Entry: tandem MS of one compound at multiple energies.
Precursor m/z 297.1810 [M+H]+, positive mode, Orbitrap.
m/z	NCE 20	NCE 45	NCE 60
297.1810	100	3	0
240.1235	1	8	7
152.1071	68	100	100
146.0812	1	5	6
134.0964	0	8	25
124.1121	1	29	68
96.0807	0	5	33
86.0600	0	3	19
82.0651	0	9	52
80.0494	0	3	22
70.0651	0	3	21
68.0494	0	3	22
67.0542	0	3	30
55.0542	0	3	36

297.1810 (C15H25N2O4+) dominates at low energy and 152.1071 (C9H14NO+) at high energy.
Q: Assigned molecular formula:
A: C15H24N2O4
Q: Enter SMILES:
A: COC(=O)C1CC(O)CN1C(=O)C1CCN(C2CC2)CC1
